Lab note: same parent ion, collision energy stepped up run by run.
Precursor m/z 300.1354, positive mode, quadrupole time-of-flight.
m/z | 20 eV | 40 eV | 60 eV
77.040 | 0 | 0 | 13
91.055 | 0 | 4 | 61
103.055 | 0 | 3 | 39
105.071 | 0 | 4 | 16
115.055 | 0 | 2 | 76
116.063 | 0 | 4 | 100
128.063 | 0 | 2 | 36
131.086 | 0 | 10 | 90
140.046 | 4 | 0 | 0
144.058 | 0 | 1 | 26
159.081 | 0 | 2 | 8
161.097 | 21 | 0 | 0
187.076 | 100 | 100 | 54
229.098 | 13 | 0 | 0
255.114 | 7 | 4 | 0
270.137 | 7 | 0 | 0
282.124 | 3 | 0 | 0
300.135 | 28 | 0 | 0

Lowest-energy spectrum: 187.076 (C12H11O2+) on top. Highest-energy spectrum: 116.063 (C9H8+) on top.
adduct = [M+H]+
fragments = 187.076 C12H11O2+, 161.097 C11H13O+, 131.086 C10H11+, 128.063 C10H8+, 116.063 C9H8+, 115.055 C9H7+, 105.071 C8H9+, 103.055 C8H7+
formula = C16H17N3O3
smiles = CCc1ccc2oc(C(=O)Nc3nonc3CC)c(C)c2c1
name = 5-ethyl-N-(4-ethyl-1,2,5-oxadiazol-3-yl)-3-methyl-1-benzofuran-2-carboxamide
